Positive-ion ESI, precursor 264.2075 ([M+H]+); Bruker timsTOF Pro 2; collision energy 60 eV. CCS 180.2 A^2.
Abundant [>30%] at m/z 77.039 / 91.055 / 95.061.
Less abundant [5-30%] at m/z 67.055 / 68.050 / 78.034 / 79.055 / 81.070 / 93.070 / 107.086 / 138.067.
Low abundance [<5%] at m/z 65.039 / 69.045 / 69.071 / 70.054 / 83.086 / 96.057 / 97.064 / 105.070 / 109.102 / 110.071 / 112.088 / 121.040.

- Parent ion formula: C15H26N3O+
- Peak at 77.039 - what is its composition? C6H5+
- Formula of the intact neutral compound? C15H25N3O
- Calc. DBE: 5
- Structural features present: amide, pyrazole
- Output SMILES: Cc1n[nH]c(C)c1NC(=O)CCCC1CCCCC1
- Proper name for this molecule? 4-cyclohexyl-N-(3,5-dimethyl-1H-pyrazol-4-yl)butanamide
